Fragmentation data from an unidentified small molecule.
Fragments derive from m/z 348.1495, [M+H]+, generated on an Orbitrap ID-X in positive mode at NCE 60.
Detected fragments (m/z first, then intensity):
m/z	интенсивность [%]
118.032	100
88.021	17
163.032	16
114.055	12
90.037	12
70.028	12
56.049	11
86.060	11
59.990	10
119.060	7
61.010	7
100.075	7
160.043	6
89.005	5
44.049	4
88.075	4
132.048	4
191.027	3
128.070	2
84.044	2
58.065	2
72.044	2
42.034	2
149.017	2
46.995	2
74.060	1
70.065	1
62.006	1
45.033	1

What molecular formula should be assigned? C16H21N5O2S. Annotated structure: C(=O)(CSc1nnnn1-c1ccc(C(C)C)cc1)N1CCOCC1.
